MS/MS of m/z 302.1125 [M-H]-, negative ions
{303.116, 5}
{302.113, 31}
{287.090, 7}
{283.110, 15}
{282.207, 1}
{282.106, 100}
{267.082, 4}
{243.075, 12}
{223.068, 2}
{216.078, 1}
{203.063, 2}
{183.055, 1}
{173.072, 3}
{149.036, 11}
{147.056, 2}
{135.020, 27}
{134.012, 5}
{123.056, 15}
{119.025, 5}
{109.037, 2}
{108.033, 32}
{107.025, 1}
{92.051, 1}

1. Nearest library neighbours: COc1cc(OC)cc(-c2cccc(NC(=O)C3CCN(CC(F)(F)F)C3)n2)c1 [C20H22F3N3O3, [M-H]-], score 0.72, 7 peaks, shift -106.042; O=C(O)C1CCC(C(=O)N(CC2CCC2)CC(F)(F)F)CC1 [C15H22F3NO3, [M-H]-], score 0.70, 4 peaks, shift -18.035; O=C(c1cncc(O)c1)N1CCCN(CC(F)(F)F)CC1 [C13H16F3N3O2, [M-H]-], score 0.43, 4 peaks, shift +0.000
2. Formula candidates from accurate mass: C13H16F3N3O2 (+1.0 ppm), C12H21ClF3NO2 (-5.0 ppm), C9H12F3N9 (+9.9 ppm); 32 CHNOPSFCl formulas within 10 ppm
3. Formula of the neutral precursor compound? C13H16F3N3O2
4. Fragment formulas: 282.106 C13H14F2N3O2-; 135.020 C6H3N2O2-; 108.033 C5H4N2O-
5. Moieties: methoxy; urea; pyridine; piperidine; trifluoromethyl
6. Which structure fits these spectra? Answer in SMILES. COc1ccc(NC(=O)N2CCCC(C(F)(F)F)C2)cn1
7. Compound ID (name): N-(6-methoxypyridin-3-yl)-3-(trifluoromethyl)piperidine-1-carboxamide
8. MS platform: Bruker timsTOF Pro 2
9. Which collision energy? stepped 20/40/60 eV
10. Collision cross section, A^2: 167.7
